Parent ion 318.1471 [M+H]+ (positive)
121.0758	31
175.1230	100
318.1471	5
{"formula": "C16H20ClN5", "groups": "tertiary amine, pyridine, piperidine, pyrimidine, aryl chloride", "smiles": "C1CC(N(C)c2ncc(Cl)cn2)CCN1Cc1ccccn1", "name": "5-chloro-N-methyl-N-{1-[(pyridin-2-yl)methyl]piperidin-4-yl}pyrimidin-2-amine", "instrument": "Orbitrap ID-X", "collision_energy": "30% (normalized)"}
